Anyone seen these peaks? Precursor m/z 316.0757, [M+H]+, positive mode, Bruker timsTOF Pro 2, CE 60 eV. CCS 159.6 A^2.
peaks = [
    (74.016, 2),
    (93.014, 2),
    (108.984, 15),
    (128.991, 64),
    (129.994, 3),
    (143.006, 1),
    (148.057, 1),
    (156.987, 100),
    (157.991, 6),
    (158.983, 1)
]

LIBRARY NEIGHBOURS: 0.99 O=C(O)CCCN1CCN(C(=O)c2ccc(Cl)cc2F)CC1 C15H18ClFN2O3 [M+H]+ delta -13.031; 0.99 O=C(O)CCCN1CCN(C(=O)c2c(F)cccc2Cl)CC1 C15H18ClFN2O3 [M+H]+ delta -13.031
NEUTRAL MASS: 315.0674
FORMULA: C14H15ClFNO4
PRECURSOR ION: C14H16ClFNO4+
GROUPS: carboxylic acid, amide, methoxy, benzene ring, pyrrolidine, aryl fluoride, aryl chloride
SMILES: COCC1(C(=O)O)CCCN1C(=O)c1c(F)cccc1Cl
NAME: 1-(2-chloro-6-fluorobenzoyl)-2-(methoxymethyl)pyrrolidine-2-carboxylic acid
